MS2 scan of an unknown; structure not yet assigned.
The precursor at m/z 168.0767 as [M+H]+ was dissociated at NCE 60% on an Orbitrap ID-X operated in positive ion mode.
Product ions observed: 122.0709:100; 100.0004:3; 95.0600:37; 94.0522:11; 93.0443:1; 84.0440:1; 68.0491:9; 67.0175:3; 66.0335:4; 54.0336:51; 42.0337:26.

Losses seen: CH2O2 (formic acid (or H2O + CO)) to 122.0709. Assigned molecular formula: C7H9N3O2. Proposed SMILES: Cc1cc(NCC(=O)O)ncn1.
